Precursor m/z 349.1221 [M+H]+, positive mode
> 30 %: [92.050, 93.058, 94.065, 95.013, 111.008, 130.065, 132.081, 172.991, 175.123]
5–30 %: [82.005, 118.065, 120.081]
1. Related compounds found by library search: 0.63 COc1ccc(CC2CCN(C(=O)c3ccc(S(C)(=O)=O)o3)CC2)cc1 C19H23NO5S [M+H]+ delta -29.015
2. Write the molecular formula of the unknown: C17H20N2O4S
3. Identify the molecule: 3-{[1-(5-methanesulfonylfuran-2-carbonyl)piperidin-4-yl]methyl}pyridine
4. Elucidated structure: CS(=O)(=O)c1ccc(C(=O)N2CCC(Cc3cccnc3)CC2)o1
5. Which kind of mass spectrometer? Bruker timsTOF Pro 2
6. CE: 60 eV
7. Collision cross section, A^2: 173.5
